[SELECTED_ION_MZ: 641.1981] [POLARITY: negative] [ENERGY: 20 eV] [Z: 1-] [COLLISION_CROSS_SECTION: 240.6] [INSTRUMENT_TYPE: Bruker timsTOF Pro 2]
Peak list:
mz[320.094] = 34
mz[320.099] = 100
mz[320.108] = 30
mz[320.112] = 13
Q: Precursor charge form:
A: [2M-H]-
Q: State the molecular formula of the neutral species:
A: C16H19NO4S
